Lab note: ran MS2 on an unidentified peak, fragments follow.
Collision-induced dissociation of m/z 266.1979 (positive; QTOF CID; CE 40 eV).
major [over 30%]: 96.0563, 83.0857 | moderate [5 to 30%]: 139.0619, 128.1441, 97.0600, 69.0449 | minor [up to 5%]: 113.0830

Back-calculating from [M+H]+, 266.1979 - 1.0073 yields a neutral mass of 265.1906 Da.
We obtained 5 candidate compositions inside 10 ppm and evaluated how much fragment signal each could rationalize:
C13H23N5O +1.4 ppm, 96%
C10H24FN5O2 -2.9 ppm, 84%
C11H28N3O2P -4.9 ppm, 33%
C12H27NO5 +6.4 ppm, 10%
Record: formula C13H23N5O; mass accuracy +1.4 ppm; RDBE 5; chosen by fragment support.
Interpretation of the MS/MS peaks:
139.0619 C5H7N4O+, loss of C8H17N
128.1441 C8H18N+, loss of C5H6N4O
113.0830 C4H9N4+, loss of C9H15NO
96.0563 C4H6N3+, loss of C9H18N2O
83.0857 C6H11+, loss of C7H13N5O
69.0449 C3H5N2+, loss of C10H19N3O
Note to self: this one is CCN(C(=O)NCc1ncn(C)n1)C1CC(C)(C)C1, C13H23N5O.
